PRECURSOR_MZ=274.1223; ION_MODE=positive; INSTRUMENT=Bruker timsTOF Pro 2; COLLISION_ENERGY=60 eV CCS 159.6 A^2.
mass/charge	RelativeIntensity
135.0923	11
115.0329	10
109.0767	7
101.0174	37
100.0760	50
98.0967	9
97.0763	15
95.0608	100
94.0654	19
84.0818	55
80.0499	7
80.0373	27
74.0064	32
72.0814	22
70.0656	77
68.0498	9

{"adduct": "[M+H]+", "formula": "C11H19N3O3S", "smiles": "C1OC(C)CN(S(=O)(=O)c2cn(C)c(C)n2)C1C", "name": "4-[(1,2-dimethyl-1H-imidazol-4-yl)sulfonyl]-2,5-dimethylmorpholine"}
